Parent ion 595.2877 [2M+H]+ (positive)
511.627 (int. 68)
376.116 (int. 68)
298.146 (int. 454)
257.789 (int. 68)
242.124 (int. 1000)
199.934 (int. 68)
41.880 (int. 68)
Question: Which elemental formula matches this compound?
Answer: C15H23NO3S
Question: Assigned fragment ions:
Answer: 298.146 C15H24NO3S+
Question: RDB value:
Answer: 5
Question: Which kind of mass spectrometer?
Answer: Bruker timsTOF Pro 2
Question: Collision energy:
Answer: 40 eV
Question: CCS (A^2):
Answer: 246.4
